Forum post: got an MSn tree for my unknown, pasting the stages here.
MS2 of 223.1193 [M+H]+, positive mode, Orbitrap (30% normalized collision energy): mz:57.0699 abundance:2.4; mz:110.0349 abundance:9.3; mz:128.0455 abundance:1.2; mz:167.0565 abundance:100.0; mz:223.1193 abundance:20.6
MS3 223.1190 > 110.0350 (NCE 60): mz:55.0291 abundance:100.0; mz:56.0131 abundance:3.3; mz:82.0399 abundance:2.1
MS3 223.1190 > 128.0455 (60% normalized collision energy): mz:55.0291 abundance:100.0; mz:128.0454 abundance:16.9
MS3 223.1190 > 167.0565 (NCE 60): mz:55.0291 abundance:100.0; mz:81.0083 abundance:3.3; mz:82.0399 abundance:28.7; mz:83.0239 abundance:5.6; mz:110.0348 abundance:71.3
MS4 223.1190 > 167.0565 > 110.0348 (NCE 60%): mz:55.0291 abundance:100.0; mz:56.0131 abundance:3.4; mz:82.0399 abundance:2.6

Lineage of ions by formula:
C10H15N4O2+ -(C4H8)-> C6H7N4O2+ -(C2H3NO)-> C4H4N3O+
{"formula": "C10H14N4O2", "class": "Purines and purine derivatives", "smiles": "CC(C)Cn1c(=O)n(C)c(=O)c2[nH]cnc21", "name": "3-Isobutyl-1-methylxanthine"}
